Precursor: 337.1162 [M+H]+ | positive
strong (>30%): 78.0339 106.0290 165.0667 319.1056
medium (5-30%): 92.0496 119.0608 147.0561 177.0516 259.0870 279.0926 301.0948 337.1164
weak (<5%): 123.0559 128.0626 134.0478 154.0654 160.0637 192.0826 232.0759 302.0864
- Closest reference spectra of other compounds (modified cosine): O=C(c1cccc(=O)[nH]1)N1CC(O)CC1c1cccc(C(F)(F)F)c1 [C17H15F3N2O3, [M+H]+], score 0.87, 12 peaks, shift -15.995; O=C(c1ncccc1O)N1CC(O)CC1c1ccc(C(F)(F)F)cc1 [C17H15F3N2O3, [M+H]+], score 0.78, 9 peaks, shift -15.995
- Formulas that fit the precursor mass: C13H21ClN2O6 (+0.3 ppm), C17H15F3N2O2 (+1.1 ppm), C12H24ClF2O4P (+6.1 ppm), C17H21ClN2OS (+7.8 ppm); 82 CHNOPSFCl formulas within 10 ppm
- Best-fit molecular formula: C17H15F3N2O2
- Can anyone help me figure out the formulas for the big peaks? 319.1056 C17H14F3N2O+, 177.0516 C11H7F2+, 165.0667 C8H9N2O2+, 106.0290 C6H4NO+, 78.0339 C5H4N+
- Propose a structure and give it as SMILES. O=C(c1ccccn1)N1CC(O)CC1c1ccccc1C(F)(F)F
- Substance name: 1-(pyridine-2-carbonyl)-5-[2-(trifluoromethyl)phenyl]pyrrolidin-3-ol
- MS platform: Bruker timsTOF Pro 2
- CE: 20/40/60 eV combined
- CCS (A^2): 167.1
